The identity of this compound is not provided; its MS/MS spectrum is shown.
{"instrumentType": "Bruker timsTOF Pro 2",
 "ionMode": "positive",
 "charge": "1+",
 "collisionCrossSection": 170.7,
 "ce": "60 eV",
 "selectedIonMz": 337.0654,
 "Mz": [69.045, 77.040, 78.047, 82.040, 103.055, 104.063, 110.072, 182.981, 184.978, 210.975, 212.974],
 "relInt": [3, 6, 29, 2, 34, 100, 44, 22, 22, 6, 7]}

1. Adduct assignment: [M+H]+
2. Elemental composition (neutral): C14H17BrN4O
3. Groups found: amide, benzene ring, aryl bromide
4. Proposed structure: O=C(NCCc1nncn1C)c1cc(C)cc(C)c1Br
